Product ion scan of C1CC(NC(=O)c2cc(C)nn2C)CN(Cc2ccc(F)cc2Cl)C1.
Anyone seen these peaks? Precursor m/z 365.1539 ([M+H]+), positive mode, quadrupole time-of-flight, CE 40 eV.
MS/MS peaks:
m/z=123.056 | rel_int=7 | label=C6H7N2O+
m/z=143.006 | rel_int=100 | label=C7H5ClF+
m/z=206.130 | rel_int=4 | label=C11H16N3O+
m/z=226.080 | rel_int=8 | label=C12H14ClFN+
CCS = 190.9
